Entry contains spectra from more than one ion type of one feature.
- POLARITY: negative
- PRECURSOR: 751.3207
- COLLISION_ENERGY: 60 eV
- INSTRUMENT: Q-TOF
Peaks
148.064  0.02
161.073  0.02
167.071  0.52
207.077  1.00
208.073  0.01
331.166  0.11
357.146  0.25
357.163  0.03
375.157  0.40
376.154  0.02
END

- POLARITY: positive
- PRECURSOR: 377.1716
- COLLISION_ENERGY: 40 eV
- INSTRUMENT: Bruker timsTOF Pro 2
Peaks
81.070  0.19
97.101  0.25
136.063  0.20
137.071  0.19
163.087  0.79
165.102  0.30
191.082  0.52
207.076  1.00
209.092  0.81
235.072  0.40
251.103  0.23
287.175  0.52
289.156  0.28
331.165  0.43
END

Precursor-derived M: 376.1640 from 751.3207 as [2M-H]-, 376.1643 from 377.1716 as [M+H]+.
formula	C19H24N2O6
fragments	from the [2M-H]- precursor, 375.157 C19H23N2O6-; 357.146 C19H21N2O5-; 331.166 C18H23N2O4-; 207.077 C10H11N2O3-; 167.071 C9H11O3-
smiles	COc1cc(NC(=O)CC2(C(=O)O)CCCCC2)ccc1N1CCOC1=O
